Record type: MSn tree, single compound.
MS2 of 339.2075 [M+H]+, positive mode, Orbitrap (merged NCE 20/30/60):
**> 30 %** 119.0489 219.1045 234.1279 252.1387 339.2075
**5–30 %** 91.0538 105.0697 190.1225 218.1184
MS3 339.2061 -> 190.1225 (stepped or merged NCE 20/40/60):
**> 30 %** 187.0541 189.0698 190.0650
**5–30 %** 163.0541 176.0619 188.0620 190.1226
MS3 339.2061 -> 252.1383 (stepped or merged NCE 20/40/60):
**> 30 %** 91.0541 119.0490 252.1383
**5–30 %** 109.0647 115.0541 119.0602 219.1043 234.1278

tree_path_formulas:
C21H27N2O2+ -(C9H11NO)-> C12H16NO+
C21H27N2O2+ -(C4H9NO)-> C17H18NO+
formula	C21H26N2O2
smiles	CC(C)c1ccccc1NC(=O)c1ccc(CN2CCOCC2)cc1
